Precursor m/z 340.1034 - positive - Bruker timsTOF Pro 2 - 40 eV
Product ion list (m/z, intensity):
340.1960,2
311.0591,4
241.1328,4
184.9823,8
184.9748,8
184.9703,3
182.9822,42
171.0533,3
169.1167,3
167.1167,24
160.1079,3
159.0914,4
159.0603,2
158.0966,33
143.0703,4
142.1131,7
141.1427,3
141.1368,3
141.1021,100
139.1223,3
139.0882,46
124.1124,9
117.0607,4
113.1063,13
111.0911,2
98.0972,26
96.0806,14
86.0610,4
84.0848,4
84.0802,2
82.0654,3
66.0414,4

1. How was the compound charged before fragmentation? [M+H]+
2. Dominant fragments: 141.1021 C7H13N2O+, 98.0972 C6H12N+, 96.0806 C6H10N+
3. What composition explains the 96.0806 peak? C6H10N+
4. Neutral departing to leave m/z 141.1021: C8H10BrN
5. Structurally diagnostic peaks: 84.0802 = tetrahydropyridinium (piperidine type)
6. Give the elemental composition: C15H22BrN3O
7. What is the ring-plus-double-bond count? 6
8. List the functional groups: tertiary amine, urea, benzene ring, piperidine, aryl bromide
9. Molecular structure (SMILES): Cc1cccc(CNC(=O)NC2CCN(C)CC2)c1Br
